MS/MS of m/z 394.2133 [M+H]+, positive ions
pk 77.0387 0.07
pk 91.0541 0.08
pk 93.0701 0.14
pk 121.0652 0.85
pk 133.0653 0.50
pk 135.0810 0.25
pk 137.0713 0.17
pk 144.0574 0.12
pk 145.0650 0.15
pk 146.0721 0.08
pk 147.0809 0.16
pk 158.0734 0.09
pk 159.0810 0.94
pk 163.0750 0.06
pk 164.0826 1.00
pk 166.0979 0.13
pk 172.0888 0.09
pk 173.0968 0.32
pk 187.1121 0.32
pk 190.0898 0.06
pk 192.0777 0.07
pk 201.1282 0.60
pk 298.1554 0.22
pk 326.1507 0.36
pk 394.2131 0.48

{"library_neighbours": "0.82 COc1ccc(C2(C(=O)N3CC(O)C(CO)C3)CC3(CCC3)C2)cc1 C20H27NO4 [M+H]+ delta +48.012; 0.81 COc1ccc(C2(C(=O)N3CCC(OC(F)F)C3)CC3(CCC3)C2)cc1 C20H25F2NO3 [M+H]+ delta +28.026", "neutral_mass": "393.2052", "formula": "C23H27N3O3", "fragments": "164.0826 C8H10N3O+; 159.0810 C11H11O+; 121.0652 C8H9O+", "smiles": "COc1ccc(C2(C(=O)N3CCc4nn(C)c(=O)cc4C3)CC3(CCC3)C2)cc1", "instrument": "Bruker timsTOF Pro 2", "collision_energy": "40 eV", "ccs": "188.5"}
